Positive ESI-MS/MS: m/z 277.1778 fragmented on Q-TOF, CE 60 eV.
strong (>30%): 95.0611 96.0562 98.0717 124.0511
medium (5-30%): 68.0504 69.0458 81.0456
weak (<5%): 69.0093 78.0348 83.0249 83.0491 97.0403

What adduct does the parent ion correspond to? [M+H]+. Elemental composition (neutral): C13H20N6O. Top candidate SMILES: Cc1cc(NC(=O)NCCc2cn[nH]c2)nn1C(C)C.
